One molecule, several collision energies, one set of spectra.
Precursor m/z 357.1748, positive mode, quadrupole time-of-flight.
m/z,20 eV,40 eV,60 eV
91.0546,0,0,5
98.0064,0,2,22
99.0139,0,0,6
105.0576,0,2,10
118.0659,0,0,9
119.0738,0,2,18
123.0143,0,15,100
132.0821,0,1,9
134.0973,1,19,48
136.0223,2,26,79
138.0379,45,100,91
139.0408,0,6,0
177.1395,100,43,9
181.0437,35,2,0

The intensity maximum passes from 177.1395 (C11H17N2+) at low energy to 123.0143 (C6H5NS+) at high energy.
{"adduct": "[M+H]+", "formula": "C19H24N4OS", "name": "N-[cyclopropyl(1,3-thiazol-2-yl)methyl]-4-(3-methylphenyl)piperazine-1-carboxamide", "smiles": "Cc1cccc(N2CCN(C(=O)NC(c3nccs3)C3CC3)CC2)c1"}
